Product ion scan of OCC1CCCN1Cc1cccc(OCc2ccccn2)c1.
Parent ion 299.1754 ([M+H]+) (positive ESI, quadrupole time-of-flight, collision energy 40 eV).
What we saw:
TALL [above 30% of base peak]: 170.097; 198.092
MEDIUM [5-30%]: 92.050; 154.066; 180.081; 181.087; 183.068; 196.076
Collision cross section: 164.1
